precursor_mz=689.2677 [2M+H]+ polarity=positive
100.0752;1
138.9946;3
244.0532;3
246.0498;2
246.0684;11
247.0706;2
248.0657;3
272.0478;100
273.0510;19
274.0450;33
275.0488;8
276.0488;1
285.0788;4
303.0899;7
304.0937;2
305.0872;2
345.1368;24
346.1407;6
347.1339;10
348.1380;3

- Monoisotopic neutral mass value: 344.1292
- Which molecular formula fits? C19H21ClN2O2
- What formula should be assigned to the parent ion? C38H43Cl2N4O4+
- Formula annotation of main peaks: 345.1368 C19H22ClN2O2+; 272.0478 C15H11ClNO2+; 246.0684 C14H13ClNO+
- Structure, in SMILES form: Cc1ccc(NC(=O)c2ccccc2Cl)cc1C(=O)N(C)C(C)C
- Instrument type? Bruker timsTOF Pro 2
- Which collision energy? 60 eV
- Collision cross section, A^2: 250.9
